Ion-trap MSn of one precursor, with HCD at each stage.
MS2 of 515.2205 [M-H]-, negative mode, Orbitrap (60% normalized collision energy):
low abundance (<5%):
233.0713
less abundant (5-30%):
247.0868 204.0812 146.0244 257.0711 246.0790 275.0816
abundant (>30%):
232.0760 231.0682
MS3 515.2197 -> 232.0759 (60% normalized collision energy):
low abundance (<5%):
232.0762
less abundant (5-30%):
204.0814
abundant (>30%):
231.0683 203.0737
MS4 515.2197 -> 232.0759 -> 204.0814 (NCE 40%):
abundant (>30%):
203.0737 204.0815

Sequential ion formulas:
C31H27N6O2- -(C15H17N5O)-> C16H10NO- -(CO)-> C15H10N-
Question: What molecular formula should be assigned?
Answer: C31H28N6O2
Question: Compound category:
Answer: Organoheterocyclic compounds > Isoindoles and derivatives > Isoindolines
Question: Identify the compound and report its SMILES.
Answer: Cn1cnc(Cn2ccc3ccc(CNCc4[nH]c5ccccc5c4C4NC(=O)c5ccc(O)cc54)cc32)c1
